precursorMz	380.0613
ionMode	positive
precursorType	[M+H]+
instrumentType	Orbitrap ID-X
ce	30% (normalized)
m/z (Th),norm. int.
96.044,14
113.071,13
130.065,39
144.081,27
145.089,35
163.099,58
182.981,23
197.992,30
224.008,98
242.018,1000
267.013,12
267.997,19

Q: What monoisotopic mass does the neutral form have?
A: 379.0532
Q: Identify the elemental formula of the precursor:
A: C16H19BrN3O3+
Q: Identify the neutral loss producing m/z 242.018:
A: C6H6N2O2
Q: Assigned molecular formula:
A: C16H18BrN3O3
Q: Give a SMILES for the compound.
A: Cc1cc(CNC(=O)N2CCOC(c3ccccc3Br)C2)on1
